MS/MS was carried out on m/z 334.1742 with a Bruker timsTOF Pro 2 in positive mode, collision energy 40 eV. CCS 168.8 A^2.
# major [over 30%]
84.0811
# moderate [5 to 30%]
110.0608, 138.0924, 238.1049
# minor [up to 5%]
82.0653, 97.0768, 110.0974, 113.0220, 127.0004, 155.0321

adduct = [M+H]+
neutral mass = 333.1664
precursor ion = C15H23F3N3O2+
fragments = 238.1049 C10H15F3NO2+; 113.0220 C3H4F3O+; 84.0811 C5H10N+
diagnostic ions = 84.0811 = tetrahydropyridinium (piperidine type)
formula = C15H22F3N3O2
rdbe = 5
groups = amide; piperidine; imidazole; trifluoromethyl
smiles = CCc1nccn1C1CCCN(C(=O)CCOCC(F)(F)F)C1
name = 1-[3-(2-ethyl-1H-imidazol-1-yl)piperidin-1-yl]-3-(2,2,2-trifluoroethoxy)propan-1-one
